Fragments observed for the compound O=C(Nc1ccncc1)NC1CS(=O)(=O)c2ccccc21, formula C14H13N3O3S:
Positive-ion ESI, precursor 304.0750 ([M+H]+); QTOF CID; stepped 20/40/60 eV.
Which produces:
121.0404 <100.0%> "C6H5N2O+", 95.0610 <95.7%> "C5H7N2+", 304.0753 <37.4%> "C14H14N3O3S+", 78.0341 <9.3%> "C5H4N+", 103.0546 <2.6%> "C8H7+", 93.0450 <2.3%> "C5H5N2+"
